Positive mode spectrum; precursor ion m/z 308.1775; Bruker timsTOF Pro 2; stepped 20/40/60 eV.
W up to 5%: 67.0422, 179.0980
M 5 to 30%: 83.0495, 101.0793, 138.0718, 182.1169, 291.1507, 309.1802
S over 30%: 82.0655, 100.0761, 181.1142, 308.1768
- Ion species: [M+H]+
- Monoisotopic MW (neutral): 307.1696
- Composition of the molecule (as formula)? C16H22FN3O2
- Assigned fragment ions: 181.1142 C10H14FN2+; 138.0718 C8H9FN+; 100.0761 C5H10NO+; 83.0495 C5H7O+; 82.0655 C5H8N+
- Write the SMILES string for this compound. NC1(C(=O)N2CCN(c3ccccc3F)CC2)CCC(O)C1
